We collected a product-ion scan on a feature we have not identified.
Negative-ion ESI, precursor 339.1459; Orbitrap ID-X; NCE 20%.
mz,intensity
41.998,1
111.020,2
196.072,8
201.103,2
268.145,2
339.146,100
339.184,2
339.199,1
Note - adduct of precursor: [M-H]-. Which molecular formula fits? C18H20N4O3. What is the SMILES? Cc1ccc2[nH]cc(CCC(=O)N3CCN4C(=O)NC(=O)C4C3)c2c1.
